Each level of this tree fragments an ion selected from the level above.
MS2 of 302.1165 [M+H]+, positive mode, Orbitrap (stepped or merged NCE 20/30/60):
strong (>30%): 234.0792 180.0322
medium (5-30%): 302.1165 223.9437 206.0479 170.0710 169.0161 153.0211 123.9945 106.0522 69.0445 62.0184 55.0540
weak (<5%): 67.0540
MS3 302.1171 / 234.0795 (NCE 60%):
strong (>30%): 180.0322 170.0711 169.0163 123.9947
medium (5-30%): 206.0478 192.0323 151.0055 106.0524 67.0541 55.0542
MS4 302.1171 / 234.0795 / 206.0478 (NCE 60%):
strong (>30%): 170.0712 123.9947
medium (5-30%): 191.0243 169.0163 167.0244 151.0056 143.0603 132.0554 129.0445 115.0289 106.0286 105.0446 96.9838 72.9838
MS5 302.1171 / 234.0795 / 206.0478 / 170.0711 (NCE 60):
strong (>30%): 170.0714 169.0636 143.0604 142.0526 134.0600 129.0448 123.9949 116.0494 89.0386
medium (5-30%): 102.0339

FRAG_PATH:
C15H17ClN5+, minus C3H4N2 gives C12H13ClN3+, minus C2H4 gives C10H9ClN3+, minus ClH gives C10H8N3+
1. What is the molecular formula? C15H16ClN5
2. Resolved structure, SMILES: Cc1nc(N2CCC(n3ccnc3)CC2)c(Cl)cc1C#N
